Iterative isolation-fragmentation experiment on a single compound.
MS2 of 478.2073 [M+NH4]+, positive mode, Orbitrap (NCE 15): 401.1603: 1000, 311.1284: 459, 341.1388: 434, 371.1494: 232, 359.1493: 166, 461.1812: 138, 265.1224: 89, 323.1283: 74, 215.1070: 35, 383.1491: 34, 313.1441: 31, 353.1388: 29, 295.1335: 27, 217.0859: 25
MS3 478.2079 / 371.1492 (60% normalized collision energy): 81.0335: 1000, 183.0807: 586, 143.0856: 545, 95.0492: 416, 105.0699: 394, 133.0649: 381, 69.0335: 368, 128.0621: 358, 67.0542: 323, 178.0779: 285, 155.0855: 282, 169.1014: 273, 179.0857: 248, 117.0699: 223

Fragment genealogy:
C24H32NO9+, minus C3H9NO3 gives C21H23O6+
1. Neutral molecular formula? C24H28O9
2. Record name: Teucryeminone
3. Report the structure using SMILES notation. C1C(c2ccoc2)OC(=O)C12C(C)CC(=O)C1(COC(C)=O)C2CCC(OC(C)=O)C12CO2
